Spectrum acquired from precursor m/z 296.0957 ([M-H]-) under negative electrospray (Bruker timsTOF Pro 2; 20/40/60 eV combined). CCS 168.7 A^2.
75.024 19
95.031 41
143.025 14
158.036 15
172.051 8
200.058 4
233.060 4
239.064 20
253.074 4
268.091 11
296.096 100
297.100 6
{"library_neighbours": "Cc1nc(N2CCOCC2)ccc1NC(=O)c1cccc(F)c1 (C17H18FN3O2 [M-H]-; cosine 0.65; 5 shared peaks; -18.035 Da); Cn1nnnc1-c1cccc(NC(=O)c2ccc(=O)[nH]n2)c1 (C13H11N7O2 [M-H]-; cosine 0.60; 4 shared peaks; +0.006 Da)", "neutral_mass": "297.1026", "candidate_formulas": "C15H12FN5O (+1.3 ppm), C14H19NO4S (-1.7 ppm), C14H17ClFN3O (-4.9 ppm), C9H14F3N5O3 (-6.4 ppm); 30 CHNOPSFCl formulas within 10 ppm", "formula": "C15H12FN5O", "smiles": "Cn1nnnc1-c1cccc(NC(=O)c2ccccc2F)c1", "name": "2-fluoro-N-[3-(1-methyl-1H-1,2,3,4-tetrazol-5-yl)phenyl]benzamide"}
